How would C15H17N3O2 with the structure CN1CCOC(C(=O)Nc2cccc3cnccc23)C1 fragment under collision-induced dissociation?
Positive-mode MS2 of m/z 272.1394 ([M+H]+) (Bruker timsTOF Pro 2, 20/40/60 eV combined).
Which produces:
above 30% of base peak: 171.056 [C10H7N2O+] / 272.140 [C15H18N3O2+]
5-30%: 100.077 [C5H10NO+] / 116.050 / 145.077 [C9H9N2+] / 157.077 [C10H9N2+]
below 5%: 128.051 [C9H6N+] / 130.066 [C9H8N+] / 144.071 / 169.077 [C11H9N2+] / 244.145 [C14H18N3O+]
